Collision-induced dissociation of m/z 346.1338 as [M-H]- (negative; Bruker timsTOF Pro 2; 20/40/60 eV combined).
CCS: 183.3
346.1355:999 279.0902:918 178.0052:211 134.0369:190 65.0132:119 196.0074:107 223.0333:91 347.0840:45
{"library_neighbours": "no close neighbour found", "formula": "C16H21N5O2S", "smiles": "Cc1nc(SCCCC#N)c2c(=O)n(C)c(=O)n(CC(C)C)c2n1"}
